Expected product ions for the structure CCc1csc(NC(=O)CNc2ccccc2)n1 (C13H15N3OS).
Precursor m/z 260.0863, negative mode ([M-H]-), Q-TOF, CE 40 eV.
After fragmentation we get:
92.051   6,
97.994   43,
99.002   3,
117.045   20,
126.025   9,
127.033   39,
174.068   100,
203.066   2
Ion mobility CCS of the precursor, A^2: 165.1
